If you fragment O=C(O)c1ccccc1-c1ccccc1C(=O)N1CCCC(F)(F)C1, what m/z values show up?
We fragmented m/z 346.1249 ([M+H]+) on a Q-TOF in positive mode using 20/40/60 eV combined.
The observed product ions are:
{328.1151, 0.95},{181.0654, 0.14},{153.0705, 0.07},{148.0575, 1.00},{128.0512, 0.17},{108.0448, 0.14},{85.0449, 0.48},{80.0497, 0.09}
